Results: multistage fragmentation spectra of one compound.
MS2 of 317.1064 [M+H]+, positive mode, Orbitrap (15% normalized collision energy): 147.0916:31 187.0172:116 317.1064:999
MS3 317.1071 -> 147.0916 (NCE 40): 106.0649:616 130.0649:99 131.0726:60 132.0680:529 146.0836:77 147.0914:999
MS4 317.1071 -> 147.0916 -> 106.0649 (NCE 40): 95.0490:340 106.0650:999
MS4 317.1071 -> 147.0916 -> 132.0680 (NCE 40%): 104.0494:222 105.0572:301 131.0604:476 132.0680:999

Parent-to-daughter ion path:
C15H17N4O2S+ -(C6H6N2O2S)-> C9H11N2+ -(C2H3N)-> C7H8N+
C15H17N4O2S+ -(C6H6N2O2S)-> C9H11N2+ -(CH3)-> C8H8N2+
Based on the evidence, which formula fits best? C15H16N4O2S
Structure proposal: CC(=O)Nc1nc(C(=O)Nc2ccc3c(c2)N(C)CC3)cs1
